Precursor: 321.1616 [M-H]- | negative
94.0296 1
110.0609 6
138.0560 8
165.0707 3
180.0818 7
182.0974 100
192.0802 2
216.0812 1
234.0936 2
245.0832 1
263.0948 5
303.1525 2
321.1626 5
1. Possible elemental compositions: C13H22N8S (+0.2 ppm), C20H22N2O2 (+2.3 ppm), C19H27ClO2 (-3.4 ppm), C16H28ClFO3 (-6.9 ppm); 28 CHNOPSFCl formulas within 10 ppm
2. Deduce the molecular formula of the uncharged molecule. C20H22N2O2
3. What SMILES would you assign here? CC1CC(C(=O)Nc2ccccc2Cc2ccccc2)CC(=O)N1
4. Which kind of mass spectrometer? Bruker timsTOF Pro 2
5. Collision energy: 40 eV
6. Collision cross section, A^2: 181.7
